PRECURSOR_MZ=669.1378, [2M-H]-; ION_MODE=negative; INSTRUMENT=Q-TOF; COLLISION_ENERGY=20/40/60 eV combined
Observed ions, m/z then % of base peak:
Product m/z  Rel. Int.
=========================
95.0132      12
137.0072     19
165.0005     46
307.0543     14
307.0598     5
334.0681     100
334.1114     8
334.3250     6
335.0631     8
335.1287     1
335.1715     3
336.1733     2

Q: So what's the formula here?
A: C18H13N3O2S
Q: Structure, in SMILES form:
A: Oc1ccc(-c2csc(-c3cnn(-c4ccccc4)c3)n2)c(O)c1
